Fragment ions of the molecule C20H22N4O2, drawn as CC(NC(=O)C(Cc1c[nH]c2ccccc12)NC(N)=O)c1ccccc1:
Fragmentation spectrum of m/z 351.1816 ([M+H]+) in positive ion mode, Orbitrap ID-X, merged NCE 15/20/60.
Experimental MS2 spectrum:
105.0699: 1.00 C8H9+, 132.0808: 0.56 C9H10N+, 159.0917: 0.62 C10H11N2+, 187.0866: 0.78 C11H11N2O+, 204.1131: 0.26 C11H14N3O+, 230.0925: 0.46 C12H12N3O2+, 291.1492: 0.26 C19H19N2O+, 308.1756: 0.50 C19H22N3O+
